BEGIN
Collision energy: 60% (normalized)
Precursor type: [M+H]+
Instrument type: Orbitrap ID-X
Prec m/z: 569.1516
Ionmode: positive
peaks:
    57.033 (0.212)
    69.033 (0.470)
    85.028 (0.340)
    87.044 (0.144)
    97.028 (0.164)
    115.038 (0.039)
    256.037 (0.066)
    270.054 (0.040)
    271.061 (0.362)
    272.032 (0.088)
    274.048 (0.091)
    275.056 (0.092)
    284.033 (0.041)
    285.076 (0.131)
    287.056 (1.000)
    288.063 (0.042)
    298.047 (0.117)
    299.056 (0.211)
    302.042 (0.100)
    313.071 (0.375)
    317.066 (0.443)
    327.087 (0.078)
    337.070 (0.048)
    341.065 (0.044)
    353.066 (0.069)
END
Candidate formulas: C26H30ClFN2O7S (-0.5 ppm), C26H36Cl2F2O3S2 (-1.4 ppm), C25H28O15 (+2.6 ppm), C19H34Cl2F4O10 (-3.9 ppm); 390 CHNOPSFCl formulas within 5 ppm. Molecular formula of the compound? C25H28O15. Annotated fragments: 317.066 C16H13O7+, 287.056 C15H11O6+, 69.033 C4H5O+. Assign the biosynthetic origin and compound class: Shikimates and Phenylpropanoids > Xanthones. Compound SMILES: COc1cc2c(=O)c3c(O)c(C4OC(COC5OCC(O)(CO)C5O)C(O)C(O)C4O)c(O)cc3oc2cc1O. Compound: Polygalaxanthone III. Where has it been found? Polygala tenuifolia, Polygala sibirica.
